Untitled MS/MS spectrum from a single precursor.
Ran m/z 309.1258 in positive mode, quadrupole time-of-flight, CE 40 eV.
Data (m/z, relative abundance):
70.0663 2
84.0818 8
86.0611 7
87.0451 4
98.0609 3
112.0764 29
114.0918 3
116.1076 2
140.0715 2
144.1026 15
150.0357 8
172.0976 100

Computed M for [M+H]+: 309.1258 - 1.0073 = 308.1185
44 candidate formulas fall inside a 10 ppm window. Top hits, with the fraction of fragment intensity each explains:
C9H21N6O2PS +0.3 ppm, 100%
C12H18F2N2O5 +0.5 ppm, 96%
C15H20N2O3S -3.1 ppm, 96%
C15H17FN2O4 +4.2 ppm, 100%
C18H16N2O3 +7.9 ppm, 100%
Product-ion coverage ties C15H17FN2O4 with C18H16N2O3; formula assigned as C15H17FN2O4 (+4.2 ppm, RDBE 8).
Product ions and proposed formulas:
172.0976 C8H14NO3+, loss of C7H4FNO
150.0357 C8H5FNO+, loss of C7H13NO3
144.1026 C7H14NO2+, loss of C8H4FNO2
112.0764 C6H10NO+, loss of C9H8FNO3
84.0818 C5H10N+, loss of C10H8FNO4
Spectrum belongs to methyl (6R)-4-[(6-fluoro-1,3-benzoxazol-2-yl)methyl]-6-methylmorpholine-2-carboxylate (C15H17FN2O4); structure given as c1(CN2CC(C)OC(C(=O)OC)C2)nc2ccc(F)cc2o1.
Without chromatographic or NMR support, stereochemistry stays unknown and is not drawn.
